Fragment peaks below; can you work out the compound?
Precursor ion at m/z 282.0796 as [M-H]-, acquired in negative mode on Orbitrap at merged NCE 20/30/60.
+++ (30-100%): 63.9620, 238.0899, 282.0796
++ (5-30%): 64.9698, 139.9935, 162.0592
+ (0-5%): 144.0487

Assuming [M-H]-, subtracting the adduct gives 282.0796 + 1.0073 = 283.0869 Da for the neutral.
For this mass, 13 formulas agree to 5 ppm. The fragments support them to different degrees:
C7H18N5O3PS +0.3 ppm, 100%
C8H18ClN5O2S -0.3 ppm, 100%
C10H15F2NO6 +0.5 ppm, 51%
C13H17NO4S -3.4 ppm, 100%
C11H11F2N5O2 -4.3 ppm, 63%
Result: C13H17NO4S (-3.4 ppm, RDBE 6). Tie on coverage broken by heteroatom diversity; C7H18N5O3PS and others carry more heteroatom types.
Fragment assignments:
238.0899 C12H16NO2S-, loss of carbon dioxide (CO2)
162.0592 C6H12NO2S-, loss of C7H4O2
139.9935 C6H4O2S-, loss of C7H12NO2
64.9698 HO2S-, loss of C13H15NO2
63.9620 O2S-, loss of C13H16NO2
Annotated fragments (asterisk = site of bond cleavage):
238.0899 *c1ccc(S(=O)(=O)NC2CCCCC2)cc1
162.0592 *S(=O)(=O)NC1CCCCC1
139.9935 *c1ccc(S(*)(=O)=O)cc1
Assign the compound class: Benzenesulfonamides
The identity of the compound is O=C(O)c1ccc(S(=O)(=O)NC2CCCCC2)cc1, formula C13H17NO4S.
